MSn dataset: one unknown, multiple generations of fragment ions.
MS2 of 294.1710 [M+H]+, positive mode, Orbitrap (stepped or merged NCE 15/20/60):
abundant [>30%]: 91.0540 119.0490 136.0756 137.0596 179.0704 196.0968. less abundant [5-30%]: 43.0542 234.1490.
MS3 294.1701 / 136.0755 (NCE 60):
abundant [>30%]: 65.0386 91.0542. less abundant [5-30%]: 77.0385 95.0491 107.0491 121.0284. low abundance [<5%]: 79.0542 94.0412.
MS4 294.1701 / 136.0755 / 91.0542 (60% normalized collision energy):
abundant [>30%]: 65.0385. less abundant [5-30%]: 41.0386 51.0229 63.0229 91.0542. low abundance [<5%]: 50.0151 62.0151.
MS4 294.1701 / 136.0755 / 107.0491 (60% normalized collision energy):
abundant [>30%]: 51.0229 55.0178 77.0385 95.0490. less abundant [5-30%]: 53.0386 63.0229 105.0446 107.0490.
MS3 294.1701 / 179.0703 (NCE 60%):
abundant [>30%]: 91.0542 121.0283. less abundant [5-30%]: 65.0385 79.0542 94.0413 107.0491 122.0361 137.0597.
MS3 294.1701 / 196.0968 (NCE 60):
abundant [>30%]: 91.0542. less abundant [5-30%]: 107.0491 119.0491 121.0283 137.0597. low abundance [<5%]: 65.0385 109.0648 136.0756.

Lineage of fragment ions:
C16H24NO4+, minus C8H14O3 gives C8H10NO+, minus CH3NO gives C7H7+
C16H24NO4+, minus C8H14O3 gives C8H10NO+, minus CH3N gives C7H7O+
C16H24NO4+, minus C6H13NO gives C10H11O3+
C16H24NO4+, minus C6H10O gives C10H14NO3+
{"formula": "C16H23NO4", "smiles": "CCCCCC(=O)NC(Cc1ccc(O)cc1)C(=O)OC", "name": "Defensamide"}
